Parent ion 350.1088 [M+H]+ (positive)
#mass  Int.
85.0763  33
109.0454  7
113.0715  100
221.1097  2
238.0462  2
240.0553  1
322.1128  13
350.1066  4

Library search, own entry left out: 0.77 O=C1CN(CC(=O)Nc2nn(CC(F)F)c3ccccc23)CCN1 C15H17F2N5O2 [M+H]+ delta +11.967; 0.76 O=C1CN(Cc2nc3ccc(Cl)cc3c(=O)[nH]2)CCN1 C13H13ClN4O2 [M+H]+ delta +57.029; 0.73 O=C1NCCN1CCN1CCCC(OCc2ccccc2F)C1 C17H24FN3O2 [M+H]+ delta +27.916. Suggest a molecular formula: C15H16FN5O2S. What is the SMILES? N1(Cc2nnc(C(=O)NCc3ccc(F)cc3)s2)CCNC(=O)C1. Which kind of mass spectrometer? Bruker timsTOF Pro 2. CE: 20 eV. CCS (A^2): 193.6.
